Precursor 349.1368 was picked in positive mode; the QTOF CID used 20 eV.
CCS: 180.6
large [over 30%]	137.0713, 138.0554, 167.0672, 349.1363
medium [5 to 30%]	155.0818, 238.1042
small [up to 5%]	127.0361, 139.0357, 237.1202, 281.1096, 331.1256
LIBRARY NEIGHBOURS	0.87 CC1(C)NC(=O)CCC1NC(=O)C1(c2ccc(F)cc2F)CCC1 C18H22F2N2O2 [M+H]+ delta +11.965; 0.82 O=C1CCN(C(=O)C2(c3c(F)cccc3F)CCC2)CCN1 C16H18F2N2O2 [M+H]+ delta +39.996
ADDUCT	[M+H]+
NEUTRAL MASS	348.1285
FORMULA	C18H18F2N2O3
FRAGMENTS	238.1042 C13H14F2NO+, 237.1202 C13H15F2N2+, 167.0672 C10H9F2+, 155.0818 C7H11N2O2+, 138.0554 C7H8NO2+, 137.0713 C7H9N2O+
SMILES	O=C(NCCNC(=O)C1(c2ccc(F)cc2F)CCC1)c1ccco1
